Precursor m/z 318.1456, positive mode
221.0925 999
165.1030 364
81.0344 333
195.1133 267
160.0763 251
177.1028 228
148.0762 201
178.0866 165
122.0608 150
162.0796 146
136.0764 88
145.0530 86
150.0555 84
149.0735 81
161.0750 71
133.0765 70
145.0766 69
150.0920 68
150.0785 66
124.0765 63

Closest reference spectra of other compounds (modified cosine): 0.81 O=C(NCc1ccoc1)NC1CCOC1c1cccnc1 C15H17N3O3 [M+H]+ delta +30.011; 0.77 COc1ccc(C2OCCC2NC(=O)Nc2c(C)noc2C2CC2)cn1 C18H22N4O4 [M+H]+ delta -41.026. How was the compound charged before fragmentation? [M+H]+. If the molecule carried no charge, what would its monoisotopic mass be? 317.1376. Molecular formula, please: C16H19N3O4. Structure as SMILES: COc1ccc(C2OCCC2NC(=O)NCc2ccco2)cn1. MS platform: Bruker timsTOF Pro 2. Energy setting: 40 eV. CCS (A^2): 171.6.
